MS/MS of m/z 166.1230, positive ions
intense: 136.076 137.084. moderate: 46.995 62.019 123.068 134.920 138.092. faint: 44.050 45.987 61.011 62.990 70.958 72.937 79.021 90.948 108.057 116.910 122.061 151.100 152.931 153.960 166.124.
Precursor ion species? [M]+
Based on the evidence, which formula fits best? C10H16NO+
Which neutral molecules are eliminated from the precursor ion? C2H4 (ethylene) to 138.092
Proposed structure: CC[N+](C)(C)c1cccc(O)c1
Identify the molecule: edrophonium
Which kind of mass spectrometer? Orbitrap ID-X
Energy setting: NCE 45%
